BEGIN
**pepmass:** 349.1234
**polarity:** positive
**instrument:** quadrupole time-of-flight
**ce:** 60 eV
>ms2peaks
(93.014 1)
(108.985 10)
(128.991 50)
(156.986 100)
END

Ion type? [M+H]+. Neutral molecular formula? C17H18ClFN4O. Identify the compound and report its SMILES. O=C(c1ccc(Cl)cc1F)N1CCC(c2nncn2C2CC2)CC1.
